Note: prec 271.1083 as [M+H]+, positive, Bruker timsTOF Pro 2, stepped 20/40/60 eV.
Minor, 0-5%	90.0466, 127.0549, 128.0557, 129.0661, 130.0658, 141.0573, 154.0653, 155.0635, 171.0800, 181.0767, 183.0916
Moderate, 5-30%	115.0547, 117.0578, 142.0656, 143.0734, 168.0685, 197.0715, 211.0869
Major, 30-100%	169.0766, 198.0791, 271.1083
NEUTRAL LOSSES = C3H6O2 (C3H6O2 (methyl acetate or propionic acid)) to 197.0715
FORMULA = C15H14N2O3
SMILES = COC(=O)COc1ccc(C=Cc2ccncn2)cc1
